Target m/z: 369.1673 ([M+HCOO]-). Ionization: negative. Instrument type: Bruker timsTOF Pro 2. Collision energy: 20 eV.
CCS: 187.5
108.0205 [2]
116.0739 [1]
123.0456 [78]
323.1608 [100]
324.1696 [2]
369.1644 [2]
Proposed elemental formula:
C16H24N2O5
Assigned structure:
C(NC(=O)N1CCOC(CO)C1)C(C)Oc1cccc(OC)c1
Which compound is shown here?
2-(hydroxymethyl)-N-[2-(3-methoxyphenoxy)propyl]morpholine-4-carboxamide
